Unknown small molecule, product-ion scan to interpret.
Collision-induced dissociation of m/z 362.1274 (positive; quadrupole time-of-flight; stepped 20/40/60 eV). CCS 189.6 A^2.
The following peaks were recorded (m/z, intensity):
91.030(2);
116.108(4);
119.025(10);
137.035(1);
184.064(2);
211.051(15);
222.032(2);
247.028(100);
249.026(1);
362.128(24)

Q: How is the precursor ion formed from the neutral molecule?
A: [M+H]+
Q: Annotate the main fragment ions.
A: 119.025 C6H3N2O+; 116.108 C6H14NO+
Q: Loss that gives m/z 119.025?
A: C12H18ClNO2
Q: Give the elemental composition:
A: C18H20ClN3O3
Q: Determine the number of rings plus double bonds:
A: 10
Q: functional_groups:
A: urea; benzene ring; pyridine; morpholine; aryl chloride
Q: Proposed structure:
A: CC1CN(C(=O)Nc2ccnc(Oc3ccccc3Cl)c2)CC(C)O1
